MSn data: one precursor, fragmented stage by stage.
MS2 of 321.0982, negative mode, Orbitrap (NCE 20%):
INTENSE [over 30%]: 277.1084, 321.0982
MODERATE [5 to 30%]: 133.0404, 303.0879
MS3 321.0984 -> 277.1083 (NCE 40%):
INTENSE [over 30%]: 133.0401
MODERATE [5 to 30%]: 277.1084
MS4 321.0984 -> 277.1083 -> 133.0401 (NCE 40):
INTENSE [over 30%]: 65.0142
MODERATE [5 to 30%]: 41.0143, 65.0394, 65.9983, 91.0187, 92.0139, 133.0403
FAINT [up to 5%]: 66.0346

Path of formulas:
C17H13N4O3- -(CO2)-> C16H13N4O-
{"adduct": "[M-H]-", "formula": "C17H14N4O3", "smiles": "O=C(O)c1ccccc1Nc1ccnc(Nc2cccc(O)c2)n1", "name": "4-anilinopyrimidine 8c"}
